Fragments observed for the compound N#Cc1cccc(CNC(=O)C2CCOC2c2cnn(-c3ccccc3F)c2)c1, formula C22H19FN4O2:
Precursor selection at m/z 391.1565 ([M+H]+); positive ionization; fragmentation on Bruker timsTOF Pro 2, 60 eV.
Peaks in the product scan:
(89.039; 0.13) [C7H5+]
(94.065; 0.06) [C6H8N+]
(95.030; 0.07) [C6H4F+]
(116.050; 1.00) [C8H6N+]
(122.041; 0.20)
(163.067; 0.04) [C9H8FN2+]
(168.080; 0.04) [C12H10N+]
(174.072; 0.06)
(199.065; 0.04)
(200.075; 0.04) [C12H9FN2+]
(201.082; 0.04) [C12H10FN2+]
CCS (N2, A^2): 187.4
